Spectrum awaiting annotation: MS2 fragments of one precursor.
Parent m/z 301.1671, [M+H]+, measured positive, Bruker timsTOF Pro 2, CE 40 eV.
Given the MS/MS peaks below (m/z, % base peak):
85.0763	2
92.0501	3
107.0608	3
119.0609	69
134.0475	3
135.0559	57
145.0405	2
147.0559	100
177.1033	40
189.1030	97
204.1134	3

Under [M+H]+, neutral M equals 301.1671 - 1.0073 = 300.1598 Da.
Mass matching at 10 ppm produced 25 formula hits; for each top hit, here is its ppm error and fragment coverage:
C16H20N4O2 +4.0 ppm, 99%
C8H25ClN8S -4.4 ppm, 52%
C11H21ClN8 +6.8 ppm, 72%
C9H17FN10O +9.1 ppm, 99%
Tied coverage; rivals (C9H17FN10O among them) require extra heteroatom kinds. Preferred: C16H20N4O2, +4.0 ppm, RDBE 9.
Annotated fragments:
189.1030 C11H13N2O+, loss of C5H8N2O
177.1033 C10H13N2O+, loss of C6H8N2O
147.0559 C8H7N2O+, loss of C8H14N2O
135.0559 C7H7N2O+, loss of C9H14N2O
134.0475 C7H6N2O+, loss of C9H15N2O
119.0609 C7H7N2+, loss of C9H14N2O2
107.0608 C6H7N2+, loss of C10H14N2O2
Fragmentation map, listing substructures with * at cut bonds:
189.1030 *Cn1c(=O)n(CCC)c2ccccc21
177.1033 *n1c(=O)n(CCC)c2ccccc21
135.0559 *n1c(=O)n(*)c2ccccc21
134.0475 *n1c(=O)n(*)c2ccccc21
All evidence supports C16H20N4O2 with the connectivity CCCc1noc(Cn2c(=O)n(CCC)c3ccccc32)n1.
